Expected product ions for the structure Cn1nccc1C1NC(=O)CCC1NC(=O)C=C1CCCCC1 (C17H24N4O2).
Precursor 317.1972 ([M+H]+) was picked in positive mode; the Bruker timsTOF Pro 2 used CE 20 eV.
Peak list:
strong (>30%): 123.0812 195.1246
medium (5-30%): 177.1142 178.0982 317.1979
weak (<5%): 95.0863 235.1446 300.1716
CCS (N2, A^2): 181.9
